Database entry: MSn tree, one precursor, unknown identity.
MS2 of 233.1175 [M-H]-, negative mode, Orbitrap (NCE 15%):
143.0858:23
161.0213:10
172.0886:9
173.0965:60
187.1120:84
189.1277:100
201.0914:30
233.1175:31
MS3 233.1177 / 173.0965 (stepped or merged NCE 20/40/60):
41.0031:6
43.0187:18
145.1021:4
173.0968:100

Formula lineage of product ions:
C14H17O3-, minus C2H4O2 gives C12H13O-
Question: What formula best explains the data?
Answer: C14H18O3
Question: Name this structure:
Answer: 4-(3,4-dimethylphenyl)oxane-4-carboxylic acid
Question: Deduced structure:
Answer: Cc1ccc(C2(C(=O)O)CCOCC2)cc1C
